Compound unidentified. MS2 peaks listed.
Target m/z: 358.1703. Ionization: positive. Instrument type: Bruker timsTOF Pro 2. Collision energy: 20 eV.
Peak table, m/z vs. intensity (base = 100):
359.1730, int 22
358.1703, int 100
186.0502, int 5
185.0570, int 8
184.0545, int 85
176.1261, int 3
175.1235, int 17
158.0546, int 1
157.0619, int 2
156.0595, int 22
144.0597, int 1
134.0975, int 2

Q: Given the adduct [M+H]+, what is the neutral mass? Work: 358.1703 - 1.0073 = 357.1630 Da.
Candidates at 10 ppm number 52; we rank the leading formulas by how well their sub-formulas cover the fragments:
C18H23N5OS +1.9 ppm, 84%
C16H28N3O2PS -2.7 ppm, 84%
C15H24FN5O2S -1.3 ppm, 82%
C9H22F2N9O2P +7.9 ppm, 82%
Coverage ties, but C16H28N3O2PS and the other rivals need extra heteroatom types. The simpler C18H23N5OS is right (+1.9 ppm; RDBE 10).
Here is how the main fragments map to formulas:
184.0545 C7H10N3OS+, loss of C11H14N2
175.1235 C11H15N2+, loss of C7H9N3OS
156.0595 C6H10N3S+, loss of C12H14N2O
For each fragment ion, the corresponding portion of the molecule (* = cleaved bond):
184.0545 *C(=O)CSc1nnc(CCC)[nH]1
175.1235 *N(CCC#N)c1cc(C)cc(C)c1
156.0595 *CSc1nnc(CCC)[nH]1
What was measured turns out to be CCCc1nnc(SCC(=O)N(CCC#N)c2cc(C)cc(C)c2)[nH]1, i.e. C18H23N5OS.
